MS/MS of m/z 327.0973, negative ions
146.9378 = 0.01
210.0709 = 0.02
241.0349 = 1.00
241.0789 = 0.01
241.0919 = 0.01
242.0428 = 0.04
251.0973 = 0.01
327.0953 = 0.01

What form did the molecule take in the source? [M-H]-. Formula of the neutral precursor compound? C18H17FN2OS. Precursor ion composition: C18H16FN2OS-. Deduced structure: CC(=O)NCCSc1c(-c2ccc(F)cc2)[nH]c2ccccc12. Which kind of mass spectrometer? Orbitrap ID-X. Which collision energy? 30% (normalized).
